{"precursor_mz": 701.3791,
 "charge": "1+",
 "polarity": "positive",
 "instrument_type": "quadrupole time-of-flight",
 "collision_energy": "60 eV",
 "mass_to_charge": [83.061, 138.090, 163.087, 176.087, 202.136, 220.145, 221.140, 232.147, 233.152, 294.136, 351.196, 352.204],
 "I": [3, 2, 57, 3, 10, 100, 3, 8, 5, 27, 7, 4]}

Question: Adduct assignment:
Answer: [2M+H]+
Question: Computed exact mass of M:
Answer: 350.1855
Question: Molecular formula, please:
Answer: C19H22N6O
Question: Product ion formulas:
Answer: 351.196 C19H23N6O+; 294.136 C16H16N5O+; 220.145 C12H18N3O+; 163.087 C9H11N2O+; 83.061 C4H7N2+
Question: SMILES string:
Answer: Cn1ccnc1C1C(CNc2cccnc2C#N)CCC(=O)N1C1CC1
